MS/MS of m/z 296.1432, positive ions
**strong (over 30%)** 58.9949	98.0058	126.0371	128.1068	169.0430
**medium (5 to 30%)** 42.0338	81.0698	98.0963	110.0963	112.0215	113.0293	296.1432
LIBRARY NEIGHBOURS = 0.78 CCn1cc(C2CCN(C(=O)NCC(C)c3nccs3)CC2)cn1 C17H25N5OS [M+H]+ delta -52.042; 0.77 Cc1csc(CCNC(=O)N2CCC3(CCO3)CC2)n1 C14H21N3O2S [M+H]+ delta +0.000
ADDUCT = [M+H]+
FORMULA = C14H21N3O2S
FRAGMENTS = 169.0430 C7H9N2OS+, 128.1068 C7H14NO+, 126.0371 C6H8NS+
GROUPS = urea; piperidine; thiazole
SMILES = CC(CNC(=O)N1CCC2(CCO2)CC1)c1nccs1
INSTRUMENT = Orbitrap ID-X, MSn scans merged into one pseudo-MS2
COLLISION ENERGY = NCE 15/20/30/40/60 merged
